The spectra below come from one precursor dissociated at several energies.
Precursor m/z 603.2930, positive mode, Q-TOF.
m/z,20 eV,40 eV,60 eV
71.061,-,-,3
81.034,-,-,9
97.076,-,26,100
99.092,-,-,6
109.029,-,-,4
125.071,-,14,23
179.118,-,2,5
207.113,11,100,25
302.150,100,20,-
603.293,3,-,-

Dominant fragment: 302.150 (C16H20N3O3+) at low energy, 97.076 (C5H9N2+) at high energy.
Adduct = [2M+H]+
Fragments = 302.150 C16H20N3O3+, 207.113 C11H15N2O2+, 125.071 C6H9N2O+, 97.076 C5H9N2+
Formula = C16H19N3O3
Smiles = CC1CN(C(=O)c2ccc(Cn3ccccc3=O)o2)CCN1
Name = 1-{[5-(3-methylpiperazine-1-carbonyl)furan-2-yl]methyl}-1,2-dihydropyridin-2-one
